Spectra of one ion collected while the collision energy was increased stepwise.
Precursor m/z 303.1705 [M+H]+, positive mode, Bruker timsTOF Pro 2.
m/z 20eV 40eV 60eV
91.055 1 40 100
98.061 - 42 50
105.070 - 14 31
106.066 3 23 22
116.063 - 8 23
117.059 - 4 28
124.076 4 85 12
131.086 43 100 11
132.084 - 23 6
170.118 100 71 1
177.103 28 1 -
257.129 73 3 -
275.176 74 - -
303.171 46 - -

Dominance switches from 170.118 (C9H16NO2+) to 91.055 (C7H7+) across the collision energy range.
Fragments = 275.176 C16H23N2O2+; 257.129 C15H17N2O2+; 177.103 C10H13N2O+; 170.118 C9H16NO2+; 124.076 C7H10NO+; 117.059 C8H7N+; 116.063 C9H8+; 106.066 C7H8N+
Formula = C17H22N2O3
Smiles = C1(C(=O)N2CCNC(=O)C2c2ccccc2)CC(OCC)C1
